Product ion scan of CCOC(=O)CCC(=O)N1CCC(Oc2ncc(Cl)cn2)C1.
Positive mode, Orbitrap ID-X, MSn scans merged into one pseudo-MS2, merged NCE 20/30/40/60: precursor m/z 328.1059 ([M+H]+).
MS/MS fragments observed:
30-100%: 282.064 [C12H13ClN3O3+], 152.071 [C8H10NO2+], 70.065 [C4H8N+]
5-30%: 328.106 [C14H19ClN3O4+], 200.059 [C8H11ClN3O+], 131.001 [C4H4ClN2O+], 129.055 [C6H9O3+], 124.076 [C7H10NO+], 101.023 [C4H5O3+], 96.044 [C5H6NO+], 73.028 [C3H5O2+], 68.049 [C4H6N+], 55.018 [C3H3O+]
0-5%: 96.081 [C6H10N+], 81.070, 41.039 [C3H5+]
